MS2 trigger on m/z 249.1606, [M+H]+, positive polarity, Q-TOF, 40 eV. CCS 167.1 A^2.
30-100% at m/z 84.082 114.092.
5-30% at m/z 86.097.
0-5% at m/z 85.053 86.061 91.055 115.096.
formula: C14H20N2O2
groups: amide; tertiary amine; benzene ring; morpholine
smiles: CCN1CCOC(C(=O)Nc2cccc(C)c2)C1
name: 4-ethyl-N-(3-methylphenyl)morpholine-2-carboxamide
